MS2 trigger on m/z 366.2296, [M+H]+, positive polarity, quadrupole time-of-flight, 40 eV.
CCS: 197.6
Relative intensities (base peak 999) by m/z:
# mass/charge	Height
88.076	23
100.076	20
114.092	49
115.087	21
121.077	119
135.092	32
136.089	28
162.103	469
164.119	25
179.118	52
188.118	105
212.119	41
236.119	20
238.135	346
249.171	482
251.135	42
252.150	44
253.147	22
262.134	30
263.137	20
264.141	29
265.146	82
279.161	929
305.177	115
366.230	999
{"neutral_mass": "365.2216", "precursor_ion": "C21H28N5O+", "formula": "C21H27N5O", "rdbe": "11", "smiles": "Cc1cccc(-c2nn3c(N4CCN(CCO)CC4)cc(C)nc3c2C)c1"}
